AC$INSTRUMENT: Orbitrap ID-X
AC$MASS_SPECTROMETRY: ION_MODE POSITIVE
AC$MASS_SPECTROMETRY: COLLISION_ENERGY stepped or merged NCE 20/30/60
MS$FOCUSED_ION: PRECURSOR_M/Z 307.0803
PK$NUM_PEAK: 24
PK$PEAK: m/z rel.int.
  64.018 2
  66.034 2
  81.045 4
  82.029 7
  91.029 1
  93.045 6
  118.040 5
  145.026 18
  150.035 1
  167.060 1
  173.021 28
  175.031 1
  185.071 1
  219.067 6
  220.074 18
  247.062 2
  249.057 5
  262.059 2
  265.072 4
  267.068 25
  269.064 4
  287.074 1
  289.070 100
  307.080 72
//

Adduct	[M+H]+
Formula	C14H9F3N4O
Name	N-{[1,2,4]TRIAZOLO[1,5-A]PYRIDIN-8-YL}-2-(TRIFLUOROMETHYL)BENZAMIDE
Smiles	O=C(Nc1cccn2ncnc12)c1ccccc1C(F)(F)F
